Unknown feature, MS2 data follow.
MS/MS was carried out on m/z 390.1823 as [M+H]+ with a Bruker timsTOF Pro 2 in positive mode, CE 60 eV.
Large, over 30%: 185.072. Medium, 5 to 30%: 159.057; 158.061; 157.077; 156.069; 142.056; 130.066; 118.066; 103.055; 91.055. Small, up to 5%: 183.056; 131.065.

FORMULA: C23H23N3O3
SMILES: Cc1ccccc1-n1cc(C(=O)N2CCC(C(=O)O)(c3ccccc3)CC2)cn1
